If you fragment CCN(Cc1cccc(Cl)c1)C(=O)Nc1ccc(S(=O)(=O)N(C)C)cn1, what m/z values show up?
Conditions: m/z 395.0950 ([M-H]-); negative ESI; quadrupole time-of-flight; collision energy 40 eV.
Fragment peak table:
155.9991 10
169.0079 13
200.0508 17
215.0390 61
231.0326 9
244.0762 8
279.0005 100
287.0839 8
CCS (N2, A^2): 199.8
